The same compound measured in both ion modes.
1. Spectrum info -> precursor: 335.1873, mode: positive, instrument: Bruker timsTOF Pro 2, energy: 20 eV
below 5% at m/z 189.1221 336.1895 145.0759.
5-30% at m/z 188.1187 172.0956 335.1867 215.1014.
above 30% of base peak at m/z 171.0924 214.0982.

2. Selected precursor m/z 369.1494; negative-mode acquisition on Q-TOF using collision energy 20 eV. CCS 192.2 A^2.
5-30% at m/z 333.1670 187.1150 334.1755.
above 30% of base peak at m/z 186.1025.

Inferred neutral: 334.1800 from 335.1873 as [M+H]+, 334.1800 from 369.1494 as [M+Cl]-
formula: C20H22N4O
fragments: from the [M+H]+ precursor, 214.0982 C12H12N3O+, 188.1187 C11H14N3+, 171.0924 C11H11N2+
smiles: c1ccc(-c2c[nH]c(C(C)NC(=O)NCCc3ccccc3)n2)cc1
